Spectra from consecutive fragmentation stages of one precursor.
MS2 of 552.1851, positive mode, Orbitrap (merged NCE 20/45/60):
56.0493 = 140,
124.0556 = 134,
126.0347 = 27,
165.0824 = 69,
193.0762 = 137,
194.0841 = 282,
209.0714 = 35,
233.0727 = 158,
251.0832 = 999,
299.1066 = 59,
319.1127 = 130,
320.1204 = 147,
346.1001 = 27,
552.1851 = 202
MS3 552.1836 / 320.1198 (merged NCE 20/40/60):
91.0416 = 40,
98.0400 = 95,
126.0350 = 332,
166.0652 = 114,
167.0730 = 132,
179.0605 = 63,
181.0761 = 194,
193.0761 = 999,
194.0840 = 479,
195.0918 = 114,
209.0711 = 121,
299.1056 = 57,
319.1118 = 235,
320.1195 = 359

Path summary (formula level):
C31H24F2N5O3+, minus C12H9FN2O2 gives C19H15FN3O+
1. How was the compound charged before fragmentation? [M+H]+
2. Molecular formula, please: C31H23F2N5O3
3. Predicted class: Benzenoids > Benzene and substituted derivatives > Anilides
4. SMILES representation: Cc1c(C(=O)Nc2ccc(Oc3ccnc4[nH]cc(-c5ccccc5)c34)c(F)c2)c(=O)n(-c2ccc(F)cc2)n1C
